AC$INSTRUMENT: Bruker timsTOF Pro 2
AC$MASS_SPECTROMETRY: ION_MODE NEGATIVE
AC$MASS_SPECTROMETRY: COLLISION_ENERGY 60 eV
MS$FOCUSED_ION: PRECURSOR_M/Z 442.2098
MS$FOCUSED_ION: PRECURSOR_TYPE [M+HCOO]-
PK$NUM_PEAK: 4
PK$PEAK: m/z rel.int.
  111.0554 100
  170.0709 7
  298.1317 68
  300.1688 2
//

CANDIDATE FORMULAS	C21H27N5O3 (+0.5 ppm), C18H36FNO3S2 (-1.2 ppm), C14H32N5O6P (+6.5 ppm), C16H25F2N9O (-8.6 ppm); 55 CHNOPSFCl formulas within 10 ppm
FORMULA	C21H27N5O3
FRAGMENTS	298.1317 C15H16N5O2-, 170.0709 C10H8N3-, 111.0554 C5H7N2O-
RDBE	11
GROUPS	amide; benzene ring; pyrazole
SMILES	Cc1nn(C)c(OCC2CCCCO2)c1C(=O)NCc1ccc2cnn(C)c2c1
